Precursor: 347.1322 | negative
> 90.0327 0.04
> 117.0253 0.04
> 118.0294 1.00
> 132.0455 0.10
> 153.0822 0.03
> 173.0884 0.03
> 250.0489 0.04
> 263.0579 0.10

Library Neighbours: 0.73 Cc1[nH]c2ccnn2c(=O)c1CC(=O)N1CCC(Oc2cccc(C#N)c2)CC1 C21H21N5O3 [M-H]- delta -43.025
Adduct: [M-H]-
Neutral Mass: 348.1398
Candidate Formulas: C13H23F3O7 (-0.3 ppm), C17H18F2N4O2 (-0.9 ppm), C9H22F2N6O4S (+1.0 ppm), C14H27F3O2S2 (-2.8 ppm), C10H23F3N6S2 (+4.9 ppm); 73 CHNOPSFCl formulas within 10 ppm
Formula: C17H18F2N4O2
Rdbe: 10
Groups: amide, benzene ring, pyrazole
Smiles: CC(C)Cn1ncc(C(=O)NCc2nc3ccccc3o2)c1C(F)F
Instrument: Bruker timsTOF Pro 2
Collision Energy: 40 eV
Ccs: 198.8
